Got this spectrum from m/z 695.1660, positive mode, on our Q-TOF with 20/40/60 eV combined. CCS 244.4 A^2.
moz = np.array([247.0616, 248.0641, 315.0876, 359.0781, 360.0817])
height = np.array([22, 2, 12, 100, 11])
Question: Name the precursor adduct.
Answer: [2M+Na]+
Question: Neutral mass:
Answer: 336.0877
Question: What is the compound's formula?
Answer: C16H17ClN2O4
